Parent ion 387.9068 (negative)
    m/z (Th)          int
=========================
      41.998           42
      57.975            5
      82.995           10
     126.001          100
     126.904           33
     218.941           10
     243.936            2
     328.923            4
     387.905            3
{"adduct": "[M-H]-", "formula": "C11H8IN3OS2", "diagnostic_ions": "126.904 = iodide; 41.998 = cyanate", "smiles": "O=C(NC(=S)Nc1ccc(I)cn1)c1cccs1", "instrument": "Orbitrap ID-X", "collision_energy": "merged NCE 15/20/60"}
